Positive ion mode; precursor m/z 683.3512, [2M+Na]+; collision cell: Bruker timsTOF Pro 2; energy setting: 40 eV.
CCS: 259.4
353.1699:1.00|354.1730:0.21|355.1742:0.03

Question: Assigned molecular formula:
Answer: C16H22N6O2
Question: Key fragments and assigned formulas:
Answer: 353.1699 C16H22N6NaO2+
